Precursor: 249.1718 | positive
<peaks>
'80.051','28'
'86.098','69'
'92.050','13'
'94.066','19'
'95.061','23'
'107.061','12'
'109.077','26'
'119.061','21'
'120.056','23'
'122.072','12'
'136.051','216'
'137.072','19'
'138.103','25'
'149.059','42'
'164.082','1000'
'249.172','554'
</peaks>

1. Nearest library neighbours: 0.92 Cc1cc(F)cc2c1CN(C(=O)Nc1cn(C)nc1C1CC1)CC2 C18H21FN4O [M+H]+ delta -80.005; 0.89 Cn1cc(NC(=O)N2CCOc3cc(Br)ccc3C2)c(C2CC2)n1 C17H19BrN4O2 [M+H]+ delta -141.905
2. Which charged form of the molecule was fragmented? [M+H]+
3. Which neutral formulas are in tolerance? C10H21FN4O2 (-1.3 ppm), C13H20N4O (+3.3 ppm), C11H25N2O2P (-3.4 ppm), C12H25ClN2O (-4.1 ppm), C12H24O5 (+8.7 ppm); 6 CHNOPSFCl formulas within 10 ppm
4. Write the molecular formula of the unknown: C13H20N4O
5. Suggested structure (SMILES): Cn1cc(NC(=O)NC2CC2(C)C)c(C2CC2)n1
6. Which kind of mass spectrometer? Bruker timsTOF Pro 2
7. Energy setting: stepped 20/40/60 eV
8. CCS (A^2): 163.1
